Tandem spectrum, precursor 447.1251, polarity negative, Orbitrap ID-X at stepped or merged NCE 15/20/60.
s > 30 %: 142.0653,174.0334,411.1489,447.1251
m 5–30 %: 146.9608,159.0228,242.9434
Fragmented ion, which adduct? [M+Cl]-. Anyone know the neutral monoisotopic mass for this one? 412.1569. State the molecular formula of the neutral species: C21H24N4O3S. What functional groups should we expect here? amide, sulfonamide, benzene ring, piperidine, imidazole. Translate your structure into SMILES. CCn1cnc(S(=O)(=O)N2CCC(C(=O)Nc3cccc4ccccc34)CC2)c1. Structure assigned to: 1-[(1-ETHYL-1H-IMIDAZOL-4-YL)SULFONYL]-N-(NAPHTHALEN-1-YL)PIPERIDINE-4-CARBOXAMIDE.
